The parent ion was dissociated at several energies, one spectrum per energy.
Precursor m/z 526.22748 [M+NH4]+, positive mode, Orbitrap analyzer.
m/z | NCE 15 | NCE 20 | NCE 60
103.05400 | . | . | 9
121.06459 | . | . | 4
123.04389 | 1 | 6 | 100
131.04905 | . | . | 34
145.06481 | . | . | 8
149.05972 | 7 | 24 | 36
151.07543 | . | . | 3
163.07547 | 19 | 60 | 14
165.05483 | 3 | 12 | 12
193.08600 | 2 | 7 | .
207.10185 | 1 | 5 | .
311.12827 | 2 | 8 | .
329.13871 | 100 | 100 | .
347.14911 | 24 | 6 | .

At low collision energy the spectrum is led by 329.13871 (C19H21O5+); at high energy, 123.04389 (C7H7O2+) takes over.
1. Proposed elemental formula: C25H32O11
2. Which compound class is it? Diarylheptanoids / Linear diarylheptanoids
3. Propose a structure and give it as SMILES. O=C(CCc1ccc(O)c(O)c1)CC(CCc1ccc(O)c(O)c1)OC1OC(CO)C(O)C(O)C1O
4. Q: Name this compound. Hirsutanonol5-O-glucoside
5. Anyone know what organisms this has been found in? Alnus serrulatoides, Alnus japonica, Alnus rubra, Alnus hirsuta and others
